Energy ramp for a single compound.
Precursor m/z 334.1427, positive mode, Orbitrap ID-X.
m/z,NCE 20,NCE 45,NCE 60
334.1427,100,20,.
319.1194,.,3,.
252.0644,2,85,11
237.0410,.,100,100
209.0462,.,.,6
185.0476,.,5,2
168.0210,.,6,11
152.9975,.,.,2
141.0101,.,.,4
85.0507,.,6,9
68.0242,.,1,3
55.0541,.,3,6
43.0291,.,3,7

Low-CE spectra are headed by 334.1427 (C16H21ClN5O+); high-CE spectra are headed by 237.0410 (C9H8ClN5O+).
Q: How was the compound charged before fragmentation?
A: [M+H]+
Q: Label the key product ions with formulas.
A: 252.0644 C10H11ClN5O+, 237.0410 C9H8ClN5O+
Q: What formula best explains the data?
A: C16H20ClN5O
Q: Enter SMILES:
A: COc1ccc(Cl)cc1-c1nc(N)nc(NC2CCCCC2)n1
